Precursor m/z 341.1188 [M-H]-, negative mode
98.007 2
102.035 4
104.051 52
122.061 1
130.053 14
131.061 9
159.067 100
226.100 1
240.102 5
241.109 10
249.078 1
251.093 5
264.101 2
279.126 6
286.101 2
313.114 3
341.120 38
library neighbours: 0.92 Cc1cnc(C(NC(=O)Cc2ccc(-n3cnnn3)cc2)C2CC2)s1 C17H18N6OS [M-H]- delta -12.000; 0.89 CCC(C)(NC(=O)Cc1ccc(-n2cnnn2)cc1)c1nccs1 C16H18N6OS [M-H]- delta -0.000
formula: C16H18N6OS
fragments: 159.067 C8H7N4-, 104.051 C7H6N-, 102.035 C7H4N-
rdbe: 11
smiles: Cc1cnc(C(C)(C)NC(=O)Cc2ccc(-n3cnnn3)cc2)s1
instrument: Bruker timsTOF Pro 2
collision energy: 20/40/60 eV combined
ccs: 185.5
